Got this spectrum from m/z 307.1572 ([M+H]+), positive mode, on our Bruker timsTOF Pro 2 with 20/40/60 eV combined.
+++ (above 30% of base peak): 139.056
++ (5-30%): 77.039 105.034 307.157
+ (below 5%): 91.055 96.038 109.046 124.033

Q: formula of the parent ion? C15H20FN4O2+. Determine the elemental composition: C15H19FN4O2. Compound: 4-[(3-fluoro-4-methoxyphenyl)methyl]-2-(4-methyl-4H-1,2,4-triazol-3-yl)morpholine. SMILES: COc1ccc(CN2CCOC(c3nncn3C)C2)cc1F.
